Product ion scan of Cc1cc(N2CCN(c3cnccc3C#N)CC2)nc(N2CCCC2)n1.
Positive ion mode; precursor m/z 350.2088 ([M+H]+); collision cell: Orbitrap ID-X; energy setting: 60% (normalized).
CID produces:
m/z 205.1447 <1000> C11H17N4+, 350.2081 <786> C19H24N7+, 203.1290 <278> C11H15N4+, 146.0710 <261> C8H8N3+, 163.0977 <216> C8H11N4+, 162.1025 <200> C9H12N3+, 136.0868 <177> C7H10N3+, 348.1929 <155>, 231.1607 <100> C13H19N4+, 308.1617 <98> C16H18N7+, 191.1290 <85> C10H15N4+, 164.1182 <83> C9H14N3+.
